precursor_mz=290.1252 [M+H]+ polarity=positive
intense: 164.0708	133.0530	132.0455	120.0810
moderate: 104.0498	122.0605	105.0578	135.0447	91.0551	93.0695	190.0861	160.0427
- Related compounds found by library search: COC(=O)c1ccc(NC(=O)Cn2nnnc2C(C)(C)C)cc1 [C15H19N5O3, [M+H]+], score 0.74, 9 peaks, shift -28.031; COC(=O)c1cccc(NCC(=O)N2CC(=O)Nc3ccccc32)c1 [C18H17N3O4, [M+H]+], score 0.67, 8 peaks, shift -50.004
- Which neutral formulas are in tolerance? C13H15N5O3 (+1.5 ppm), C11H20N3O4P (-4.2 ppm), C13H18ClF2N3 (+7.6 ppm), C11H14F3N5O (+10.0 ppm); 26 CHNOPSFCl formulas within 10 ppm
- Which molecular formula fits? C13H15N5O3
- Interpreted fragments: 164.0708 C9H10NO2+, 132.0455 C8H6NO+, 122.0605 C7H8NO+, 120.0810 C8H10N+, 104.0498 C7H6N+
- Structural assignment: n1(CC(=O)Nc2ccc(C(=O)OC)cc2)nnnc1CC
- Structure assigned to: methyl 4-[2-(5-ethyl-1H-1,2,3,4-tetrazol-1-yl)acetamido]benzoate
- Instrument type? Bruker timsTOF Pro 2
- Collision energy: 40 eV
- Collision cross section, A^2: 174.3
